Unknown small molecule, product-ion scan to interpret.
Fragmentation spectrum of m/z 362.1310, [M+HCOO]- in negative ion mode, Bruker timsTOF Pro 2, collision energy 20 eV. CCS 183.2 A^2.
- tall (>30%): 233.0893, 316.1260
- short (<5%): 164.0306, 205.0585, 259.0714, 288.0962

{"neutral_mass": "317.1340", "formula": "C17H17F2N3O", "groups": "amide; benzene ring; pyridine; pyrrolidine; aryl fluoride", "smiles": "O=C(NC1CC1)C1CCCN1c1ccnc2c(F)cc(F)cc12", "name": "N-cyclopropyl-1-(6,8-difluoroquinolin-4-yl)pyrrolidine-2-carboxamide"}
